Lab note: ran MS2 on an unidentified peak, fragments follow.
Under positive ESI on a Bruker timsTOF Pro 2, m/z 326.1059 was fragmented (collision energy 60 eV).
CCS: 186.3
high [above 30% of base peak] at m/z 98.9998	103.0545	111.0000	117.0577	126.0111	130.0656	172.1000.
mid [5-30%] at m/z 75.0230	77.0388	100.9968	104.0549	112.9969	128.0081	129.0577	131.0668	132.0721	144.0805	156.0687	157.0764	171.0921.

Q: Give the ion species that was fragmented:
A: [M+H]+
Q: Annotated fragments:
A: 172.1000 C11H12N2+; 126.0111 C6H5ClN+; 111.0000 C6H4Cl+
Q: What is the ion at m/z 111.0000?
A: C6H4Cl+
Q: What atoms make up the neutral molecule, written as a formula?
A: C18H16ClN3O
Q: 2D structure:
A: Cc1cc(C)n(-c2ccc(C(=O)Nc3cccc(Cl)c3)cc2)n1
